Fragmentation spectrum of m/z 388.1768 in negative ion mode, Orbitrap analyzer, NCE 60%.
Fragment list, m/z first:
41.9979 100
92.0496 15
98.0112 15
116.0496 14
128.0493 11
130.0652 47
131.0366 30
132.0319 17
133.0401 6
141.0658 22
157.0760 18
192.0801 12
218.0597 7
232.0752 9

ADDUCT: [M-H]-
FORMULA: C22H23N5O2
FRAGMENTS: 157.0760 C10H9N2-, 130.0652 C9H8N-, 41.9979 CNO-
CLASS: Organoheterocyclic compounds > Benzo-1,2,3-triazines
SMILES: CC(C)C(C(=O)NCCc1c[nH]c2ccccc12)n1nnc2ccccc2c1=O
NAME: EiM07-17983
